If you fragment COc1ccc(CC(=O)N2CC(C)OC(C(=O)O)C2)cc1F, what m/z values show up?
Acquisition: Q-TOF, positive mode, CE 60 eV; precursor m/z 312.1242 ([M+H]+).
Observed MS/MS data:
# minor, ≤ 5 %
95.029 [C6H4F+]
# intermediate, 5–30 %
72.081 [C4H10N+] 91.054 [C7H7+] 96.038 [C6H5F+] 100.076 [C5H10NO+] 105.034 [C7H5O+] 109.045 [C7H6F+] 124.032 [C7H5FO+]
# dominant, > 30 %
77.039 [C6H5+] 139.056 [C8H8FO+]
CCS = 169.3
